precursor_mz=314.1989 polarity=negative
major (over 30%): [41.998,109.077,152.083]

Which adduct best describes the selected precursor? [M-H]-
Determine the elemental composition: C17H25N5O
Fragment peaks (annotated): 152.083 C7H10N3O-; 109.077 C6H9N2-; 41.998 CNO-
Diagnostic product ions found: 41.998 = cyanate
Structure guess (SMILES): Cc1n[nH]c(C)c1CC(=O)NC1CCCc2cnn(C(C)C)c21
Instrument: Orbitrap ID-X
Which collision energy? NCE 45%
